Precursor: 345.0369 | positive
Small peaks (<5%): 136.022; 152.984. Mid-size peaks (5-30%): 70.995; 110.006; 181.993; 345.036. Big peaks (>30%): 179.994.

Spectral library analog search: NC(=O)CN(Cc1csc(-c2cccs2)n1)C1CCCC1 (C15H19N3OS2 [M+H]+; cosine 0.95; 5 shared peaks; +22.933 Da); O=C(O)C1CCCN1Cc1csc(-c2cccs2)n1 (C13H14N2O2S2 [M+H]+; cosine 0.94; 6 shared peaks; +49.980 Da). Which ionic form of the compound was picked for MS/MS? [M+H]+. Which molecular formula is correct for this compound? C16H12N2O3S2. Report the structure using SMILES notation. O=C1COc2cccc(OCc3csc(-c4cccs4)n3)c2N1. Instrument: Bruker timsTOF Pro 2. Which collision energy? 20/40/60 eV combined. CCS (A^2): 170.7.
